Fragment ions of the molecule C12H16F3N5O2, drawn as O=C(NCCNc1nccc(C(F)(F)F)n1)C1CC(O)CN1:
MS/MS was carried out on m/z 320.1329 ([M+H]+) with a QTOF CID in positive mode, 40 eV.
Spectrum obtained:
S [> 30 %]: 86.061 [C4H8NO+] 190.059 [C7H7F3N3+] | M [5–30 %]: 68.051 [C4H6N+] 217.070 [C8H8F3N4+] | W [≤ 5 %]: 170.053 [C7H6F2N3+] 207.086 [C7H10F3N4+]
CCS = 167.5
